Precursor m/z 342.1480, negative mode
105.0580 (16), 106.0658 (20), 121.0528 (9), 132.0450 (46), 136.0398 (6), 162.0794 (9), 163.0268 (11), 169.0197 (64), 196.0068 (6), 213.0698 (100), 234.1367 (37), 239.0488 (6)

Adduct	[M-H]-
Formula	C15H25N3O4S
Smiles	c1(C)cc(NC(=O)N(C)CCCOC)ccc1S(=O)(=O)N(C)C
Instrument	Orbitrap ID-X
Collision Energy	NCE 45
